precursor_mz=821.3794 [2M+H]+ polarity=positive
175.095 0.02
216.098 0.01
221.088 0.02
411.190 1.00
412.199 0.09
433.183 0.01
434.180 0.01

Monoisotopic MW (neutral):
410.1842
Neutral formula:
C23H26N2O5
Fragment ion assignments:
411.190 C23H27N2O5+
Top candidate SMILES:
CC(=O)N1CCc2ccccc2C1CC(=O)NCCc1ccc(OCC(=O)O)cc1
MS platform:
Bruker timsTOF Pro 2
Which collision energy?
20 eV
Collision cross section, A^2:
267.0
